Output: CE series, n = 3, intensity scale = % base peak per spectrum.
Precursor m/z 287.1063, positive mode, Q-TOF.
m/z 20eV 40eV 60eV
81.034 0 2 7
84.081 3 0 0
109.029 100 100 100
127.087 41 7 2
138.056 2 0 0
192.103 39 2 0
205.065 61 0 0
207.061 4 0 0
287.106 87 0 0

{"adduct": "[M+H]+", "fragments": "205.065 C7H13N2O3S+, 192.103 C11H14NO2+, 127.087 C6H11N2O+, 109.029 C6H5O2+", "formula": "C12H18N2O4S", "smiles": "Cc1ccoc1C(=O)N1CCCC(NS(C)(=O)=O)C1"}
